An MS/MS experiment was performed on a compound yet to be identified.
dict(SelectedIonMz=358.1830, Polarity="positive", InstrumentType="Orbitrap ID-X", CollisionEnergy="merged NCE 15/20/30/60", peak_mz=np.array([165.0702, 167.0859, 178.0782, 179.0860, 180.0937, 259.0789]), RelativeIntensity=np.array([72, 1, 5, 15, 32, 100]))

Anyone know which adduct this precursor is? [M+H]+. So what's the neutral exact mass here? 357.1763. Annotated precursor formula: C21H28NO2S+. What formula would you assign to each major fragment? 259.0789 C15H15O2S+; 180.0937 C14H12+; 179.0860 C14H11+; 178.0782 C14H10+. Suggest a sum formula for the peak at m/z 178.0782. C14H10+. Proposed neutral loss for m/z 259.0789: C6H13N. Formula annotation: C21H27NO2S. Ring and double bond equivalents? 9. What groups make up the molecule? secondary amine; benzene ring. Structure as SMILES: Cc1ccc(C(NC2CCCCC2)c2cccc(S(C)(=O)=O)c2)cc1.
